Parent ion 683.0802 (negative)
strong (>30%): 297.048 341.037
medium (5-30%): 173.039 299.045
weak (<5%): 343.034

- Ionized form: [2M-H]-
- MONOISOTOPIC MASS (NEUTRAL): 342.0441
- Which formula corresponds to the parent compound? C14H15ClN2O4S
- Which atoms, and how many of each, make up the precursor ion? C28H29Cl2N4O8S2-
- Structure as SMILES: C1CCC(C#N)CN1S(=O)(=O)c1cc(Cl)c(C)c(C(=O)O)c1
- Which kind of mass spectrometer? Bruker timsTOF Pro 2
- Collision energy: 40 eV
- CCS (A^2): 249.8
